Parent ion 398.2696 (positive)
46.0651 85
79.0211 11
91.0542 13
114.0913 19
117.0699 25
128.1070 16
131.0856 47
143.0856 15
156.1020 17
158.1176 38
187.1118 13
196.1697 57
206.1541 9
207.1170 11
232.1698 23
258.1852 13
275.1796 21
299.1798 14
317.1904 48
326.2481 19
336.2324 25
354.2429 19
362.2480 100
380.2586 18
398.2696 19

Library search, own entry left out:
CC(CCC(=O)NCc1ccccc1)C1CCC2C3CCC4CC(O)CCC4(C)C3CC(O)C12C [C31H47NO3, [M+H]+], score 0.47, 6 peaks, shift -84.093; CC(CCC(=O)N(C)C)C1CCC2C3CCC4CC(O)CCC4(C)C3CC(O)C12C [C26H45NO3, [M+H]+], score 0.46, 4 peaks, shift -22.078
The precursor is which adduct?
[M+H-H2O]+
Determine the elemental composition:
C25H37NO4
Annotated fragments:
362.2480 C25H32NO+; 336.2324 C23H30NO+; 317.1904 C23H25O+; 232.1698 C15H22NO+; 196.1697 C12H22NO+; 131.0856 C10H11+; 117.0699 C9H9+; 46.0651 C2H8N+
Assign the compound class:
Eicosanoids
Compound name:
Bimatoprost
Give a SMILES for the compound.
c1ccccc1CCC(O)C=CC1C(O)CC(O)C1CC=CCCCC(=O)NCC
MS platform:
Orbitrap ID-X
Energy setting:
NCE 15%
